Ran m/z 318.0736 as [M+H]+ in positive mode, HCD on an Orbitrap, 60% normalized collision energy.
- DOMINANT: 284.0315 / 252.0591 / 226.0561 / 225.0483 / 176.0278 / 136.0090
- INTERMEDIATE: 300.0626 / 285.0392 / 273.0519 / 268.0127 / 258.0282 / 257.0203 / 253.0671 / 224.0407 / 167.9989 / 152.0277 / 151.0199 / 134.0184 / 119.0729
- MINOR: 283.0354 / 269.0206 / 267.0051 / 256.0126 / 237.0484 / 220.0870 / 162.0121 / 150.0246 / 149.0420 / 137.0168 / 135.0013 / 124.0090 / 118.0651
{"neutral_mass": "317.0657", "precursor_ion": "C15H16N3OS2+", "fragments": "285.0392 C14H11N3S2+, 284.0315 C14H10N3S2+, 252.0591 C14H10N3S+, 176.0278 C8H6N3S+, 152.0277 C6H6N3S+, 151.0199 C6H5N3S+, 136.0090 C6H4N2S+, 134.0184 C8H6S+", "formula": "C15H15N3OS2", "rdbe": "10", "groups": "alcohol, thioether, benzene ring, thiophene, pyrimidine", "smiles": "CSc1ccc(C(O)CNc2ncnc3ccsc23)cc1"}
